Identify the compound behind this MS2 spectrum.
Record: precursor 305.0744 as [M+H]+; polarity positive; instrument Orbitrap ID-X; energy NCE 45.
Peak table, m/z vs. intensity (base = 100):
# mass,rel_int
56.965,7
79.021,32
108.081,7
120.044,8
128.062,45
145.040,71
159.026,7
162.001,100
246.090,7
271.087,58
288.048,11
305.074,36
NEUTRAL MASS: 304.0670
FRAGMENTS: 271.087 C18H11N2O+; 162.001 C8H4NOS+; 145.040 C8H5N2O+
NEUTRAL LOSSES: H2S (hydrogen sulfide) to 271.087
FORMULA: C18H12N2OS
RDBE: 14
GROUPS: thiol, benzene ring, pyrimidine
SMILES: O=c1c2ccccc2nc(S)n1-c1cccc2ccccc12
